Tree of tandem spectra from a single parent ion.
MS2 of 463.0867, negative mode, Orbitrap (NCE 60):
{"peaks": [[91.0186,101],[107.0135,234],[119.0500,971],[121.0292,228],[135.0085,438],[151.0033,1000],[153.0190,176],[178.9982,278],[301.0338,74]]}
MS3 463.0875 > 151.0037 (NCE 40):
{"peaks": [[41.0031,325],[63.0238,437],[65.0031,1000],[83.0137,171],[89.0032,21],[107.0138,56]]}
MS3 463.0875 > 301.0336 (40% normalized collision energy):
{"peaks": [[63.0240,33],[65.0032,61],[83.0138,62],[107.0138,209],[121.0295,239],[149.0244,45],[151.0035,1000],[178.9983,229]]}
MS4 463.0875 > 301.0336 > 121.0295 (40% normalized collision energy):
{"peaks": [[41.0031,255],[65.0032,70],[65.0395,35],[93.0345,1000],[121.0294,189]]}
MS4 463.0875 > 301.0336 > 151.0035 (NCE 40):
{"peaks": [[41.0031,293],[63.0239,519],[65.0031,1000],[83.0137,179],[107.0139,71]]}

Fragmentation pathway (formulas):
C21H19O12- -(C6H10O5)-> C15H9O7- -(C8H4O5)-> C7H5O2-
Adduct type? [M-H]-
Which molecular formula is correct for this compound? C21H20O12
Predicted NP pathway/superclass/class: Shikimates and Phenylpropanoids / Flavonoids
Report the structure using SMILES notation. O=c1c(O)c(-c2ccc(OC3OC(CO)C(O)C(O)C3O)c(O)c2)oc2cc(O)cc(O)c12
Name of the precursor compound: Spiraeoside
Where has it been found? Allium cepa, Filipendula ulmaria, Pseudognaphalium affine, Filipendula vulgaris and others
